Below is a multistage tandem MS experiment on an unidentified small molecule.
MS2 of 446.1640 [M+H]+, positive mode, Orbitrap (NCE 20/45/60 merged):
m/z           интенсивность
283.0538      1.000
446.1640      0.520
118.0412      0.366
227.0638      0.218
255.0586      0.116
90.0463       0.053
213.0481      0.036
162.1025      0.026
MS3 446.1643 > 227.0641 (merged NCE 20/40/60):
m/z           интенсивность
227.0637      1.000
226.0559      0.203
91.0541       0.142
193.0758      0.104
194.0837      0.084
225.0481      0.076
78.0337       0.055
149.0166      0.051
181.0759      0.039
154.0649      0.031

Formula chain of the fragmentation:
C24H24N5O2S+ -(C11H13N3O2)-> C13H11N2S+
Suggest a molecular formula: C24H23N5O2S. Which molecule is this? 1-({4-[4-(PYRIDIN-2-YL)PIPERAZINE-1-CARBONYL]PHENYL}METHYL)-1H,2H,3H-PYRIDO[2,3-B][1,4]THIAZIN-2-ONE. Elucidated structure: C1CN(c2ccccn2)CCN1C(=O)c1ccc(CN2C(=O)CSc3ncccc32)cc1.
